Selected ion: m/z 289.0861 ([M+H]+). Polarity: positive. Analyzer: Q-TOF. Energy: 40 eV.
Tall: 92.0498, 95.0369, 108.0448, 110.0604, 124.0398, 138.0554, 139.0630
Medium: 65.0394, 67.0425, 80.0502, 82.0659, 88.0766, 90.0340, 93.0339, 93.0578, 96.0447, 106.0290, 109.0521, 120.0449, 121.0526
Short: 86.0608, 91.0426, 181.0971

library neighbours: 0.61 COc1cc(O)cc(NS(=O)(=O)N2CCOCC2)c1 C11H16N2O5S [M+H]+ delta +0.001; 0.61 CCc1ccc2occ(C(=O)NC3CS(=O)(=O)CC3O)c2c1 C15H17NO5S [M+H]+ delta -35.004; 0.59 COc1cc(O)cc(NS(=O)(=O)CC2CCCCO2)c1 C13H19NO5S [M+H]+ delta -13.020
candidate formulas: C11H14ClFN4O2 (-0.4 ppm), C13H18Cl2N2O (-2.8 ppm), C11H16N2O5S (+2.9 ppm), C16H13FO4 (-3.3 ppm), C10H19Cl2FN2O2 (-6.7 ppm); 51 CHNOPSFCl formulas within 10 ppm
formula: C11H16N2O5S
precursor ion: C11H17N2O5S+
smiles: COc1cccc(NS(=O)(=O)N2CCOCC2)c1O
